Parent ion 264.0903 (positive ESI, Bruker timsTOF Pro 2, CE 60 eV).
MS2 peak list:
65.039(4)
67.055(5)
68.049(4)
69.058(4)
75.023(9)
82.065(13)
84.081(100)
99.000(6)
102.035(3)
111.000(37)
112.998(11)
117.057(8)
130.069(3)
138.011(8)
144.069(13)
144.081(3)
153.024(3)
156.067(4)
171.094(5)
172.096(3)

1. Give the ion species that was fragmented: [M+H]+
2. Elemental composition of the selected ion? C13H15ClN3O+
3. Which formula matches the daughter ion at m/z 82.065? C5H8N+
4. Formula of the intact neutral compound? C13H14ClN3O
5. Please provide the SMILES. Clc1ccc(-c2noc(C3CCCNC3)n2)cc1
